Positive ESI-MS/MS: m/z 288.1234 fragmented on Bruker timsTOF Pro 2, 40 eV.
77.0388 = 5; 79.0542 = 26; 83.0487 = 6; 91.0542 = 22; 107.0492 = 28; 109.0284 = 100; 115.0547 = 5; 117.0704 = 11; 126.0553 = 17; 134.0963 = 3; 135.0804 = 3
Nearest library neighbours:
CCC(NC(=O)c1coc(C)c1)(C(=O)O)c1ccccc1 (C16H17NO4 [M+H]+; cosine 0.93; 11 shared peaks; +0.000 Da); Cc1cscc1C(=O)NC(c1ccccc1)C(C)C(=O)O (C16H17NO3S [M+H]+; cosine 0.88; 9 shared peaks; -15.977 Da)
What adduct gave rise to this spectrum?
[M+H]+
Candidate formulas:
C16H17NO4 (+1.3 ppm), C13H18FNO5 (-2.7 ppm), C10H19F2NO6 (-6.7 ppm), C8H22ClN5O2S (-7.5 ppm), C11H23F2NOS2 (-9.7 ppm); 31 CHNOPSFCl formulas within 10 ppm
What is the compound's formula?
C16H17NO4
Fragment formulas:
109.0284 C6H5O2+, 107.0492 C7H7O+, 79.0542 C6H7+
Diagnostic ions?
77.0388 = phenyl
Structural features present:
carboxylic acid, amide, benzene ring, furan
Give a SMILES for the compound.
c1ccccc1C(CC)(NC(=O)c1ccc(C)o1)C(=O)O
